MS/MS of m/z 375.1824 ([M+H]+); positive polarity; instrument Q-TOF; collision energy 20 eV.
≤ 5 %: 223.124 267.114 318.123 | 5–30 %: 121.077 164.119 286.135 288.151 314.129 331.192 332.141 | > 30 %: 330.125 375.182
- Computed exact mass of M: 374.1743
- State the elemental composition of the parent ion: C22H23N4O2+
- Peak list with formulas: 331.192 C21H23N4+; 330.125 C20H16N3O2+; 286.135 C19H16N3+
- The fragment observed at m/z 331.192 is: C21H23N4+
- Detected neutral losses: CO2 (carbon dioxide) to 331.192; C2H7N (dimethylamine or ethylamine) to 330.125
- Write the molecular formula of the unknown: C22H22N4O2
- Rings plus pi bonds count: 14
- Anyone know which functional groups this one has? carboxylic acid; tertiary amine; benzene ring; pyridine; pyrazole
- Structural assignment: c12ccccc1nc1c(c2C(=O)O)CN(CC)CC1=Cc1cnn2c1CCC2
